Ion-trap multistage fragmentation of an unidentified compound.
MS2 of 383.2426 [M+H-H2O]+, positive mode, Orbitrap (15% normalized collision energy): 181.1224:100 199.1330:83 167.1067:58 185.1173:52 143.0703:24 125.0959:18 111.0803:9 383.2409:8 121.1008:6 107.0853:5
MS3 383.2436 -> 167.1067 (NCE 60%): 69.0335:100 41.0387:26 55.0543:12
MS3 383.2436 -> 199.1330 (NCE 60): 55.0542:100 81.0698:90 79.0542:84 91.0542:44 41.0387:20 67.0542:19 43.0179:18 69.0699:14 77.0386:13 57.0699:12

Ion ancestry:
C21H35O6+ -(C11H20O4)-> C10H15O2+
C21H35O6+ -(C10H16O3)-> C11H19O3+
1. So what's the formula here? C21H36O7
2. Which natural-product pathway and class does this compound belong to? Polyketides; Polyethers
3. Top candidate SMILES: C1(C(C)C(=O)O)CCC(CC(C)OC(=O)C(C)C2CCC(CC(O)CC)O2)O1
4. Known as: Bonactin
5. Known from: Streptomyces griseus
